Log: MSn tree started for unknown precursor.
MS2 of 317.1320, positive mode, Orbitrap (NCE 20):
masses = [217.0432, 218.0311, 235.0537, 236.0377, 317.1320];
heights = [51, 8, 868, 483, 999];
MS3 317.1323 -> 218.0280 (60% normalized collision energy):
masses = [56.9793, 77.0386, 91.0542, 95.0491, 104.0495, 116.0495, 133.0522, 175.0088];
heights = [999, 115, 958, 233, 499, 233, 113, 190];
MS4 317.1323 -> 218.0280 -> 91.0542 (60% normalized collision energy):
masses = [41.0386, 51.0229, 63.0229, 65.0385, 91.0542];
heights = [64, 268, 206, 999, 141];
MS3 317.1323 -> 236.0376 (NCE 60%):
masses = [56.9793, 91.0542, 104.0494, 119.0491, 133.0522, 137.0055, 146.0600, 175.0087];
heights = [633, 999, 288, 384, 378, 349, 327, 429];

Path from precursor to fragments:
C17H21N2O2S+ -(C6H13N)-> C11H8NO2S+ -(C4HNO2S)-> C7H7+
Question: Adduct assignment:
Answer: [M+H]+
Question: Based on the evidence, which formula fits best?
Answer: C17H20N2O2S
Question: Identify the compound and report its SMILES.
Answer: COc1ccccc1-c1nc(C(=O)NC2CCCCC2)cs1
